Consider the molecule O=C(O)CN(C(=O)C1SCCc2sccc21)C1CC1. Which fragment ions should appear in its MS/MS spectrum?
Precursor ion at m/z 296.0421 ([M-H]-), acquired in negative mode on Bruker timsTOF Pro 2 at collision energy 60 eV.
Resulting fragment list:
strong (>30%): 149.006 121.013 120.004 114.057
medium (5-30%): 152.985 152.981 89.039 86.025
